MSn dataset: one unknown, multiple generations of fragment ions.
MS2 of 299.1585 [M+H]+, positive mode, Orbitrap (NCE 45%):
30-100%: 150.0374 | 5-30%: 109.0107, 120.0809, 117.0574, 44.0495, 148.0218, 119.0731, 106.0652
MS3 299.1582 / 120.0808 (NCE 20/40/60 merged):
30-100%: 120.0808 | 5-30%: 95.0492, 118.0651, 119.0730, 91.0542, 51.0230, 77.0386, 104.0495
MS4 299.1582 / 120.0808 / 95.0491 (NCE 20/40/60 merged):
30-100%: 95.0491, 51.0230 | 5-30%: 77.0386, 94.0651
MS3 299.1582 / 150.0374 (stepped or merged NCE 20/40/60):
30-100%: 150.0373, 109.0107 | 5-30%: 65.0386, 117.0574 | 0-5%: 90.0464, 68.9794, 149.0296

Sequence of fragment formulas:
C18H23N2S+, minus C10H13NS gives C8H10N+
C18H23N2S+, minus C10H15N gives C8H8NS+
{"formula": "C18H22N2S", "smiles": "Cc1ccc(Sc2ccccc2N2CCNCC2)c(C)c1", "name": "Vortioxetine"}
